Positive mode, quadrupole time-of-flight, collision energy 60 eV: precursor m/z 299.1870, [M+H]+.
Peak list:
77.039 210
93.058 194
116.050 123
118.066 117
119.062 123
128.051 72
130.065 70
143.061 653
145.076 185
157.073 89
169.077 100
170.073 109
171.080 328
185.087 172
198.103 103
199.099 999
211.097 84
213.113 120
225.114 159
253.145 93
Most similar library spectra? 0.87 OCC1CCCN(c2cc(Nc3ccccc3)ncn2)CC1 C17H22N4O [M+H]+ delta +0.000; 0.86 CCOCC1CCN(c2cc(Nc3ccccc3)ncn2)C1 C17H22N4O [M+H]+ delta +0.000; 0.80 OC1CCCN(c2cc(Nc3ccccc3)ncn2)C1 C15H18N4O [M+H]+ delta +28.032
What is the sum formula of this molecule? C17H22N4O
Which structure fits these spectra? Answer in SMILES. OCCC1CCCN(c2cc(Nc3ccccc3)ncn2)C1
